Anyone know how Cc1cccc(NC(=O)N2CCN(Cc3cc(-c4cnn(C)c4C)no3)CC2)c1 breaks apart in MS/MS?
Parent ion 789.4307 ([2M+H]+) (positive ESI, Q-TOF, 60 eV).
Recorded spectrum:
97.0763:4
99.0922:42
141.1028:2
162.1036:2
176.0824:21
180.1142:3
262.1674:100
